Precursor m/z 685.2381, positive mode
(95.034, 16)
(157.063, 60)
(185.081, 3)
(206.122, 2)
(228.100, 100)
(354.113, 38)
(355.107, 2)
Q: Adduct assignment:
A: [2M+Na]+
Q: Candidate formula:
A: C18H21NO3S
Q: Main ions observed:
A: 354.113 C18H21NNaO3S+, 228.100 C12H15NNaO2+, 157.063 C9H10NaO+
Q: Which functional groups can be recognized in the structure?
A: amide; benzene ring
Q: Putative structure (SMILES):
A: CCc1ccc(OCC(=O)NCCS(=O)c2ccccc2)cc1
Q: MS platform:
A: Bruker timsTOF Pro 2
Q: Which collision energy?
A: 60 eV
Q: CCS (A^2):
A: 269.2
